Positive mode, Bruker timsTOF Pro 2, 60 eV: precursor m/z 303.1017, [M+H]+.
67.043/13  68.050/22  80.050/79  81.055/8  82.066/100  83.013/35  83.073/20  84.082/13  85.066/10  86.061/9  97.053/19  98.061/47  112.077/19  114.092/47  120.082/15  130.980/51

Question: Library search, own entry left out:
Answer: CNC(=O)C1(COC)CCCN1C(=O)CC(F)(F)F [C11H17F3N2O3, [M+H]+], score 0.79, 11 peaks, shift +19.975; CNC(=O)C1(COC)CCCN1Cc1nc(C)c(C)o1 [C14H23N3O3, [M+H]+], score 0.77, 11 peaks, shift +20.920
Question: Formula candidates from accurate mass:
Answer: C9H19FN2O6S (-1.2 ppm), C12H18N2O5S (+2.6 ppm), C18H11FN4 (-7.8 ppm), C7H16F2N6O3S (-9.4 ppm); 56 CHNOPSFCl formulas within 10 ppm
Question: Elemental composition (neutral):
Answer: C12H18N2O5S
Question: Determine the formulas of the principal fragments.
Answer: 130.980 C4H3O3S+, 114.092 C6H12NO+, 98.061 C5H8NO+, 97.053 C5H7NO+, 83.013 C4H3O2+, 82.066 C5H8N+, 80.050 C5H6N+, 68.050 C4H6N+
Question: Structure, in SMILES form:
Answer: COCC1(C(=O)NC)CCCN1S(=O)(=O)c1ccoc1
